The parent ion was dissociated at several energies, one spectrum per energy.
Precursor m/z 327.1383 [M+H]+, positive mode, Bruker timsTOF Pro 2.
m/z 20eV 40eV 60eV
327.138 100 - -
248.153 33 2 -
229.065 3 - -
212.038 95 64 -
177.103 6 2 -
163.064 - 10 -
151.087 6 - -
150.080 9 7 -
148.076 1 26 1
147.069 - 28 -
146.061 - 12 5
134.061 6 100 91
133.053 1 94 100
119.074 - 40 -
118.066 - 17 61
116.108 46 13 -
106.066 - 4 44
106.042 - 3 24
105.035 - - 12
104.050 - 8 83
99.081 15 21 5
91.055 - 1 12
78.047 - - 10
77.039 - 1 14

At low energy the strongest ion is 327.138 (C15H23N2O4S+), but at high energy 133.053 (C8H7NO+) outgrows it.
1. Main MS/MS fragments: 248.153 C14H20N2O2+; 212.038 C9H10NO3S+; 134.061 C8H8NO+; 133.053 C8H7NO+; 118.066 C8H8N+; 116.108 C6H14NO+; 106.066 C7H8N+; 106.042 C7H6O+
2. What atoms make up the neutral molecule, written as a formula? C15H22N2O4S
3. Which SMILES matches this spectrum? Cc1ccc(NS(C)(=O)=O)c(C(=O)NC(C)C2CCCO2)c1
4. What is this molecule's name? 2-methanesulfonamido-5-methyl-N-[1-(oxolan-2-yl)ethyl]benzamide
